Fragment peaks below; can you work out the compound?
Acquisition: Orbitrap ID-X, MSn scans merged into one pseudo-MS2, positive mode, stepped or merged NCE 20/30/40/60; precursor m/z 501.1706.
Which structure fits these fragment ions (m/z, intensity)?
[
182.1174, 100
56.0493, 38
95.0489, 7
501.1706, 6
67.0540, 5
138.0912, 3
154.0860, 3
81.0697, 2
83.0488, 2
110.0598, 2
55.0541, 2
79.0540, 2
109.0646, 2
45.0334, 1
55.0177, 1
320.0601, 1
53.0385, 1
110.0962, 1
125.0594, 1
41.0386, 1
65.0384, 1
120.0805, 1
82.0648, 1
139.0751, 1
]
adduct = [M+H]+
neutral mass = 500.1627
precursor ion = C25H27ClFN4O4+
fragments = 182.1174 C10H16NO2+; 138.0912 C8H12NO+; 95.0489 C6H7O+; 67.0540 C5H7+; 56.0493 C3H6N+
formula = C25H26ClFN4O4
rdbe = 14
class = Diazanaphthalenes / Benzodiazines
groups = methoxy; tertiary amine; aniline nitrogen; benzene ring; pyrrolidine; pyrimidine; aryl fluoride
name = Simotinib
smiles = COc1cc2ncnc(Nc3ccc(F)c(Cl)c3)c2cc1OCCN1CC2(CC2)C2(C1)OCCO2
